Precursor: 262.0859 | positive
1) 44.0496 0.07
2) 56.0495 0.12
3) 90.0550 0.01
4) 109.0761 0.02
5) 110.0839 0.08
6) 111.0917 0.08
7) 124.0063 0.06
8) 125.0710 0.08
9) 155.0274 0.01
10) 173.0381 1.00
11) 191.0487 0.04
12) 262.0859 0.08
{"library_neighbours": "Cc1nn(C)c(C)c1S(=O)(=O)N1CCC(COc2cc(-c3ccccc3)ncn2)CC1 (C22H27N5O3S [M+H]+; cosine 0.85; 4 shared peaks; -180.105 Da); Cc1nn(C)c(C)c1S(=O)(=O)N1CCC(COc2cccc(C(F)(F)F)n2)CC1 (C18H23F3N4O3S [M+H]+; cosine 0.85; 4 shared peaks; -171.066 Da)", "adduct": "[M+H]+", "neutral_mass": "261.0783", "formula": "C9H15N3O4S", "fragments": "173.0381 C6H9N2O2S+; 124.0063 C2H6NO3S+; 111.0917 C6H11N2+; 110.0839 C6H10N2+; 56.0495 C3H6N+; 44.0496 C2H6N+", "rdbe": "4", "smiles": "Cc1nn(C)c(C)c1S(=O)(=O)N(C)CC(=O)O", "instrument": "Orbitrap ID-X", "collision_energy": "NCE 30"}
